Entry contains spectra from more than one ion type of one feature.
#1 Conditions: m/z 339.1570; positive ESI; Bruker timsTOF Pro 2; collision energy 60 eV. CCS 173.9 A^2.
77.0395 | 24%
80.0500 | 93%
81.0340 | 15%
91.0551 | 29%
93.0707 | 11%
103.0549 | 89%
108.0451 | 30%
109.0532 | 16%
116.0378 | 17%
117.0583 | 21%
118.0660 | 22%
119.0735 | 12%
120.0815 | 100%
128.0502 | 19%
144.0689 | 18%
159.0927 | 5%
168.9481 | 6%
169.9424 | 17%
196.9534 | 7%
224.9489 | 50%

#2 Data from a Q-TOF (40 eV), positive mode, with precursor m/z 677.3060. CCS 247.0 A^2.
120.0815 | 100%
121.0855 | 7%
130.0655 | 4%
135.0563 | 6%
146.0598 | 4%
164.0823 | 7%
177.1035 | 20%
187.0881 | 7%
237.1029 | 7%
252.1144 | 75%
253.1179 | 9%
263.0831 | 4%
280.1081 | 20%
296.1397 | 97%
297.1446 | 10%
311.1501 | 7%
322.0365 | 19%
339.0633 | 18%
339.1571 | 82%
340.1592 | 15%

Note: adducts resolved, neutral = 338.1497 from 339.1570 as [M+H]+, 338.1494 from 677.3060 as [2M+H]+.
Formula	C17H18N6O2
Fragments	from the [2M+H]+ precursor, 339.1571 C17H19N6O2+; 237.1029 C15H13N2O+; 146.0598 C9H8NO+; 135.0563 C7H7N2O+; 120.0815 C8H10N+
Smiles	Cc1nnnn1C(Cc1ccccc1)C(=O)NCc1cccc(=O)[nH]1
